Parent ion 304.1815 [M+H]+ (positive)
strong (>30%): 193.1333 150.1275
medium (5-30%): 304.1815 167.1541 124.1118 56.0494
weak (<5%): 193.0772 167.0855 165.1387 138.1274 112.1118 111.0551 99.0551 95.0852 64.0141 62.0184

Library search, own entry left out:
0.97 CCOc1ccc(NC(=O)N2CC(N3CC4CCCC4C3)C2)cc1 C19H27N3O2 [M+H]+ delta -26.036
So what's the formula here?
C17H22FN3O
Assign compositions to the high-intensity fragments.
193.1333 C11H17N2O+, 167.1541 C10H19N2+, 150.1275 C10H16N+, 124.1118 C8H14N+, 56.0494 C3H6N+
Can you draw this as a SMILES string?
O=C(Nc1ccccc1F)N1CC(N2CC3CCCC3C2)C1
Which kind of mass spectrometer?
Orbitrap ID-X
Collision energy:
NCE 30
